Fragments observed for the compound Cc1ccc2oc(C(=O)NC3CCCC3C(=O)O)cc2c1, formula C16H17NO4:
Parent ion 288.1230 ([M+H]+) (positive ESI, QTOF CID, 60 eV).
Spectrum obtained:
dominant, 30-100%: 67.0543 [C5H7+], 77.0386 [C6H5+], 95.0492 [C6H7O+], 103.0545 [C8H7+], 159.0448 [C10H7O2+]. intermediate, 5-30%: 65.0387 [C5H5+]. minor, 0-5%: 102.0477 [C8H6+], 105.0697 [C8H9+].
